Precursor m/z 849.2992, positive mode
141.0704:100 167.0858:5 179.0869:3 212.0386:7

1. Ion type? [2M+H]+
2. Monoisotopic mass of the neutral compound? 424.1457
3. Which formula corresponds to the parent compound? C23H24N2O4S
4. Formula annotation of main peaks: 212.0386 C9H10NO3S+, 179.0869 C14H11+, 167.0858 C13H11+, 141.0704 C11H9+
5. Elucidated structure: CCNS(=O)(=O)c1cccc(C(=O)N2CC(OCc3cccc4ccccc34)C2)c1
6. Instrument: Bruker timsTOF Pro 2
7. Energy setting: 60 eV
8. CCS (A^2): 277.9
